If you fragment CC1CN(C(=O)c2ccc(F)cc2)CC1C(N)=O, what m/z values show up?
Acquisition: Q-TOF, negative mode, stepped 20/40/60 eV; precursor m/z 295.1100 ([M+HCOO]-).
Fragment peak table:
# > 30 %
249.103 [C13H14FN2O2-]
# 5–30 %
124.076 [C7H10NO-], 138.036 [C7H5FNO-], 206.097 [C12H13FNO-], 250.096
